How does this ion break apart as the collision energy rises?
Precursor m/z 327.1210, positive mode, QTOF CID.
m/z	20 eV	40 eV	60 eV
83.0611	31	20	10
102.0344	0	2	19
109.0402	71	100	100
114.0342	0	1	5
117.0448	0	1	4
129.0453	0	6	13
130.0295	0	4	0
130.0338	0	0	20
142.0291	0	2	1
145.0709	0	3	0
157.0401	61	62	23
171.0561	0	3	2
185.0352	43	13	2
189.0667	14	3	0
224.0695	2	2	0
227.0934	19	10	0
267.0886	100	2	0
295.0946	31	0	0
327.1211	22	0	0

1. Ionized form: [M+H]+
2. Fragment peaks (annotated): 295.0946 C14H11N6O2+, 185.0352 C10H5N2O2+, 157.0401 C9H5N2O+, 129.0453 C8H5N2+, 109.0402 C5H5N2O+, 102.0344 C7H4N+, 83.0611 C4H7N2+
3. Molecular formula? C15H14N6O3
4. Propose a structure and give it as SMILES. COC(=O)c1cn(-c2cccc(NC(=O)c3ccnn3C)c2)nn1
